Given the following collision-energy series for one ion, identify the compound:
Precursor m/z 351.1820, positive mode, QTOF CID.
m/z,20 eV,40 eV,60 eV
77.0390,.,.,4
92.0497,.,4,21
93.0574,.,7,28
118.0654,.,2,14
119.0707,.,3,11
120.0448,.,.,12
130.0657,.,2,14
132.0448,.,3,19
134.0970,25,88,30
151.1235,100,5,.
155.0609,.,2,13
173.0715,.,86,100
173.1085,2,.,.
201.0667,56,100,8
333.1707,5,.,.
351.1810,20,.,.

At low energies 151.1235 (C9H15N2+) dominates the spectrum; 173.0715 (C10H9N2O+) does so at high energies.
Which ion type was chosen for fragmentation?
[M+H]+
What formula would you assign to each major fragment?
201.0667 C11H9N2O2+, 173.0715 C10H9N2O+, 155.0609 C10H7N2+, 151.1235 C9H15N2+, 134.0970 C9H12N+, 132.0448 C8H6NO+, 130.0657 C9H8N+, 120.0448 C7H6NO+
Q: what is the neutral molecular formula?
C20H22N4O2
What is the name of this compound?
3-(4-oxo-3,4-dihydroquinazolin-2-yl)-N-[1-(pyridin-2-yl)butyl]propanamide
Please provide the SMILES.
CCCC(NC(=O)CCc1nc2ccccc2c(=O)[nH]1)c1ccccn1
